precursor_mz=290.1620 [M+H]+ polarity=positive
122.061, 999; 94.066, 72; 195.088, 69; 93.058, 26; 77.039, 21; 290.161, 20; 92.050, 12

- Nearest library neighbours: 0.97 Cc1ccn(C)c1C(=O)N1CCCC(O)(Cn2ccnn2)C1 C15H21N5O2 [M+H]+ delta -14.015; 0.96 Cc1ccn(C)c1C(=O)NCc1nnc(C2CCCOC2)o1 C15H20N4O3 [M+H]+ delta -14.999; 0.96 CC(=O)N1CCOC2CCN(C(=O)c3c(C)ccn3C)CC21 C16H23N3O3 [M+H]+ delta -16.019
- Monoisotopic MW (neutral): 289.1539
- Elemental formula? C14H19N5O2
- RDBE: 8
- Give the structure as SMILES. COC1CN(C(=O)c2c(C)ccn2C)CC1c1c[nH]nn1
- Compound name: 4-[(3S,4S)-1-(1,3-dimethyl-1H-pyrrole-2-carbonyl)-4-methoxypyrrolidin-3-yl]-1H-1,2,3-triazole
- Which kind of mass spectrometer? Bruker timsTOF Pro 2
- Collision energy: 20/40/60 eV combined
